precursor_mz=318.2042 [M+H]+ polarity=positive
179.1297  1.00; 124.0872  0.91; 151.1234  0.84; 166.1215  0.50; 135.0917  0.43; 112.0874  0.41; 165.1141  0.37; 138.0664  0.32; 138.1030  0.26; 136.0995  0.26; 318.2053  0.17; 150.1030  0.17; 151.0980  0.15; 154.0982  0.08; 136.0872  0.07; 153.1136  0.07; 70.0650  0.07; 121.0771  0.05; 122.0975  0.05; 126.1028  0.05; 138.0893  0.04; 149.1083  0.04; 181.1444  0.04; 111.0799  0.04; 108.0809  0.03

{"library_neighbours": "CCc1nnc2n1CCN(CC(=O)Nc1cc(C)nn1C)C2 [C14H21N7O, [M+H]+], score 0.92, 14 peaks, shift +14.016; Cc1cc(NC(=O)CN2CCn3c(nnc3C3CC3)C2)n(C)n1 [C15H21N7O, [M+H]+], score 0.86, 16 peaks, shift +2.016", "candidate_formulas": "C15H23N7O (+1.6 ppm), C14H27F4NO2 (-2.7 ppm), C15H31N3S2 (+3.1 ppm), C14H28ClN5O (-4.1 ppm), C10H23F4N7 (+5.7 ppm); 15 CHNOPSFCl formulas within 10 ppm", "formula": "C15H23N7O", "fragments": "179.1297 C9H15N4+; 135.0917 C8H11N2+; 124.0872 C6H10N3+", "groups": "amide, tertiary amine, pyrazole", "smiles": "Cc1cc(NC(=O)CN2CCn3c(nnc3C(C)C)C2)n(C)n1", "instrument": "Bruker timsTOF Pro 2", "collision_energy": "40 eV", "ccs": "179.5"}
